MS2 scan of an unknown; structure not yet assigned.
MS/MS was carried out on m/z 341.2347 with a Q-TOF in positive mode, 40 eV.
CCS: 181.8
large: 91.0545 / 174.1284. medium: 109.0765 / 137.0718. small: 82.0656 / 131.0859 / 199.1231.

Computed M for [M+H]+: 341.2347 - 1.0073 = 340.2274
Tolerance 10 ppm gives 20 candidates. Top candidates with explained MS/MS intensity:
C17H29FN4O2 -0.1 ppm, 99%
C18H33N2O2P -1.6 ppm, 99%
C20H28N4O +3.3 ppm, 100%
C13H25FN10 +7.8 ppm, 99%
Candidates C20H28N4O and C13H25FN10 share identical fragment coverage; final call C20H28N4O (+3.3 ppm, RDBE 9).
Peak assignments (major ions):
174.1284 C12H16N+, loss of C8H13N3O
137.0718 C7H9N2O+, loss of C13H20N2
109.0765 C6H9N2+, loss of C14H20N2O
91.0545 C7H7+, loss of C13H22N4O; benzyl/tropylium
Parts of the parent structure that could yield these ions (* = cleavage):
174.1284 *C1CCCN(Cc2ccccc2)C1
137.0718 *C(=O)Cn1nc(C)cc1C
109.0765 *Cn1nc(C)cc1C
91.0545 *Cc1ccccc1
Answer: C20H28N4O, Cc1cc(C)n(CC(=O)N(C)C2CCCN(Cc3ccccc3)C2)n1
